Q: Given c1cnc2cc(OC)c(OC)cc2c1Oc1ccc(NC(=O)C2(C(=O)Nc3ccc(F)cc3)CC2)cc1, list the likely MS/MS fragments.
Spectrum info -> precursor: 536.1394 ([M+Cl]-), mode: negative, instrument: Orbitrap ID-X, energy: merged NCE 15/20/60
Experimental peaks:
110.0411  68 [C6H5FN-]
174.0566  11
178.0674  45 [C10H9FNO-]
280.0854  22
295.1094  18 [C17H15N2O3-]
307.0734  15
500.1612  100 [C28H23FN3O5-]
